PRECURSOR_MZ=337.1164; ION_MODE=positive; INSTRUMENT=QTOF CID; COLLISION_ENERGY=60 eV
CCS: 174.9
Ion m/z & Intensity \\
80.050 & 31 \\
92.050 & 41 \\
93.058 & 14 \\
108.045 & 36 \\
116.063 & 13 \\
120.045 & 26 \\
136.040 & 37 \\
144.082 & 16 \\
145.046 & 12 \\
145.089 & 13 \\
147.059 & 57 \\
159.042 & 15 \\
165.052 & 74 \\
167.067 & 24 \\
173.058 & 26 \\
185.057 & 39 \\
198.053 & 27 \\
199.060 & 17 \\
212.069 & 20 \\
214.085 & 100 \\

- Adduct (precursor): [M+H]+
- Major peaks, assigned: 214.085 C11H11F3N+, 185.057 C10H8F3+, 147.059 C10H8F+
- what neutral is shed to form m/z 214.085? C6H5NO2
- Give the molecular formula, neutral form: C17H15F3N2O2
- Count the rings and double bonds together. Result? 10
- Notes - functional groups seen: carboxylic acid, tertiary amine, benzene ring, pyridine, trifluoromethyl
- Which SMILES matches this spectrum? c1(CN2CCc3ccc(C(F)(F)F)cc3C2)ncccc1C(=O)O
